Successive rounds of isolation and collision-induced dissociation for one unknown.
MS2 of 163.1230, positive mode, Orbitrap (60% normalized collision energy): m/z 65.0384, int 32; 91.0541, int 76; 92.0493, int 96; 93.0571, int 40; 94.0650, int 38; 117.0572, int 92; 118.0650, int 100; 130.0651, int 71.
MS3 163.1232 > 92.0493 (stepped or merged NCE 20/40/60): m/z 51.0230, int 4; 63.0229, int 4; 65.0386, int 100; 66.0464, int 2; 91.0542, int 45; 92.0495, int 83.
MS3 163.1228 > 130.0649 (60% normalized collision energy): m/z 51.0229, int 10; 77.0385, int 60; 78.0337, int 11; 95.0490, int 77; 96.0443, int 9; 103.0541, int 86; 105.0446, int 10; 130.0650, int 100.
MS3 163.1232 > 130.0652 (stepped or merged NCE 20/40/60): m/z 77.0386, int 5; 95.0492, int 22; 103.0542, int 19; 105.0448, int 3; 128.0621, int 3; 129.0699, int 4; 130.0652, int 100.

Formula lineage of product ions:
C10H15N2+ -(C4H9N)-> C6H6N+
C10H15N2+ -(CH7N)-> C9H8N+
C10H15N2+ -(CH7N)-> C9H8N+
Question: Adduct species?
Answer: [M+H]+
Question: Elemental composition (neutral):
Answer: C10H14N2
Question: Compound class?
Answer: Alkaloids and derivatives
Question: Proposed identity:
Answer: 3-(piperidin-2-yl)pyridine
Question: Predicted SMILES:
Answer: c1ccc(C2CCCCN2)cn1
Question: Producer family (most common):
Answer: Solanaceae
